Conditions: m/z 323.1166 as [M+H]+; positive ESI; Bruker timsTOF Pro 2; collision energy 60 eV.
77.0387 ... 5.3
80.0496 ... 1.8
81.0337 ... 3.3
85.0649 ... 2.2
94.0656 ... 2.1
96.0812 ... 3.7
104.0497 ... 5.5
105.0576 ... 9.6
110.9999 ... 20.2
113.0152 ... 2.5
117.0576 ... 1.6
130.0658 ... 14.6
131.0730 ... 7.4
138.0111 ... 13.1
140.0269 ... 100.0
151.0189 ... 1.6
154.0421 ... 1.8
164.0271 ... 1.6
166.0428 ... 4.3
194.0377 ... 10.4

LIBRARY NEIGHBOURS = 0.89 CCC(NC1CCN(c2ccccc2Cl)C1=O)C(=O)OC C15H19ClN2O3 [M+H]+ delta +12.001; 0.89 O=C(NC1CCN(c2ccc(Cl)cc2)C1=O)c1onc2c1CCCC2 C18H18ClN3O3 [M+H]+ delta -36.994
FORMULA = C16H19ClN2O3
FRAGMENTS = 140.0269 C7H7ClN+, 130.0658 C9H8N+, 110.9999 C6H4Cl+
SMILES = COC(=O)C(NC1CCN(c2cccc(Cl)c2)C1=O)C1CC1
